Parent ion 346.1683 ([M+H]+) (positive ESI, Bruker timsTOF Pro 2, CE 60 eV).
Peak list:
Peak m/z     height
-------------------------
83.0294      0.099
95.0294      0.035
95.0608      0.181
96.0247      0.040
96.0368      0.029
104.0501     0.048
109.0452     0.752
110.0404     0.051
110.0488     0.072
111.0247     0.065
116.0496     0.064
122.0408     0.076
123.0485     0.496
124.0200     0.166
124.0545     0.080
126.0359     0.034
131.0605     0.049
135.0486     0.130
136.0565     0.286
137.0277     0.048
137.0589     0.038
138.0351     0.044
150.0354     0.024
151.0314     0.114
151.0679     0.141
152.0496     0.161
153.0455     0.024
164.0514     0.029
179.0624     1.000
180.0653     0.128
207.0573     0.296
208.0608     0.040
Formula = C17H20FN5O2
Smiles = Cn1cc(CCCNC(=O)c2cc(N3CCNC3=O)ccc2F)cn1
Name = 2-fluoro-N-[3-(1-methyl-1H-pyrazol-4-yl)propyl]-5-(2-oxoimidazolidin-1-yl)benzamide
